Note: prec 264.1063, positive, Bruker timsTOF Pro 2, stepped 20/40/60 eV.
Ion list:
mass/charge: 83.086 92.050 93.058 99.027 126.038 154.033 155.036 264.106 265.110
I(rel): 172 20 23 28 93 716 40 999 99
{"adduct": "[M+H-NH3]+", "formula": "C14H20N2O2S", "smiles": "Cc1sc(NC(=O)C2CCCCC2)c(C(N)=O)c1C"}
